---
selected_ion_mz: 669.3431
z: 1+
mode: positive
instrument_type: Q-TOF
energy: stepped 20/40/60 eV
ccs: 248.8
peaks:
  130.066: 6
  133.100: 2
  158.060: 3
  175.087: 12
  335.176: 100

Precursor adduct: [2M+H]+. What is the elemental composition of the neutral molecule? C21H22N2O2. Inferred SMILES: CCc1ccc(CCC(=O)NCc2cc(=O)[nH]c3ccccc23)cc1.
